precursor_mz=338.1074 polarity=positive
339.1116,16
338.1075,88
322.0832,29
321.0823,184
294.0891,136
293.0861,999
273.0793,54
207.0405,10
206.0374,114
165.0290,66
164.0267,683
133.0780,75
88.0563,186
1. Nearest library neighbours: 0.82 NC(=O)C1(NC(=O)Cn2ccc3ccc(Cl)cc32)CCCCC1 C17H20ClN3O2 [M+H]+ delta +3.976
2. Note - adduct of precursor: [M+H]+
3. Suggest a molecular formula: C16H17ClFN3O2
4. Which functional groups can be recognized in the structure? amide; benzene ring; indole; pyrrolidine; aryl chloride
5. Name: (2S,4R)-1-[3-(5-chloro-1H-indol-1-yl)propanoyl]-4-fluoropyrrolidine-2-carboxamide
6. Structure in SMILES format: O=C(CCn1ccc2cc(Cl)ccc21)N1CC(F)CC1C(N)=O
7. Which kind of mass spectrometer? Bruker timsTOF Pro 2
8. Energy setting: 20 eV
9. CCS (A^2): 172.7
